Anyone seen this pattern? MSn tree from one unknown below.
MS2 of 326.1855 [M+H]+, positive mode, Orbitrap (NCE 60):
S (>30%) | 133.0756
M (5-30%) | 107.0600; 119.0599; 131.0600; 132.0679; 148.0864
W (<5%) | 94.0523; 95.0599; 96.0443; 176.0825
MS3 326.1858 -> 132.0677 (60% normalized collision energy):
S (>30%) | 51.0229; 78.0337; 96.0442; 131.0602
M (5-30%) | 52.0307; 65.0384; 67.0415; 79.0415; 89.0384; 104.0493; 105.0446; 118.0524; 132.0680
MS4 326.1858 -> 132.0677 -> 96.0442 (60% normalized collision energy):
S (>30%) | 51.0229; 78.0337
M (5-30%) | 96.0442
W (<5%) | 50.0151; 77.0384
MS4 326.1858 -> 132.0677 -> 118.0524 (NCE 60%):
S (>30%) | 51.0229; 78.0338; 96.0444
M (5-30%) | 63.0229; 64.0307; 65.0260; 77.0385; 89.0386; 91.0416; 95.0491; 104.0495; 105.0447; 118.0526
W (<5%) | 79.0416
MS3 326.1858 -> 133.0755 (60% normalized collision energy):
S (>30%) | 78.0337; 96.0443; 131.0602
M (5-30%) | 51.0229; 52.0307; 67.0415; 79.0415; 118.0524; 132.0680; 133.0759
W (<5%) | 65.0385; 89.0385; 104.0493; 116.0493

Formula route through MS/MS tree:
C19H24N3O2+ -(C11H16NO2)-> C8H8N2+ -(CH2)-> C7H6N2+
C19H24N3O2+ -(C11H15NO2)-> C8H9N2+
1. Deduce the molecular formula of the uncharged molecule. C19H23N3O2
2. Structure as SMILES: CC(C)c1ccc(OCC(=O)NC2CN(c3ccccn3)C2)cc1
